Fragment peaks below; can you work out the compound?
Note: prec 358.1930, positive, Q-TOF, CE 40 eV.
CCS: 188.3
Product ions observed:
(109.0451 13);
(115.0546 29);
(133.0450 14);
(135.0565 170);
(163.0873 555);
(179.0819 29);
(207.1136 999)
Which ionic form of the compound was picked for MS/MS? [M+H]+. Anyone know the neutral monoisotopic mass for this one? 357.1853. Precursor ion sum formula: C20H25FN3O2+. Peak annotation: 207.1136 C11H15N2O2+. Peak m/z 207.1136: C11H15N2O2+. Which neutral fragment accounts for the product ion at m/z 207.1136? C9H10FN. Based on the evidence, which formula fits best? C20H24FN3O2. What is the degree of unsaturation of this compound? 10. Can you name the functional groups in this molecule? amide, benzene ring, pyrazole, aryl fluoride. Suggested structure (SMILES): CCn1nc(C(=O)NC2(c3ccccc3F)CC2)c2c1C(C)OC(C)C2.
